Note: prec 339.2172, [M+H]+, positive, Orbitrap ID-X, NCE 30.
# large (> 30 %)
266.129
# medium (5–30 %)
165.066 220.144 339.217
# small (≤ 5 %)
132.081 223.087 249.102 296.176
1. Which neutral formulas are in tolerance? C20H26N4O (-2.2 ppm), C13H23FN10 (+2.4 ppm), C17H35FOS2 (-4.2 ppm), C14H31ClN4O3 (+4.3 ppm); 13 CHNOPSFCl formulas within 5 ppm
2. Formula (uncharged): C20H26N4O
3. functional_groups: amide, secondary amine, benzene ring, pyridine, piperazine
4. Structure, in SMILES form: CCN(CC)C(=O)c1cccnc1N1CCNC(c2ccccc2)C1
5. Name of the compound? N,N-DIETHYL-2-(3-PHENYLPIPERAZIN-1-YL)PYRIDINE-3-CARBOXAMIDE
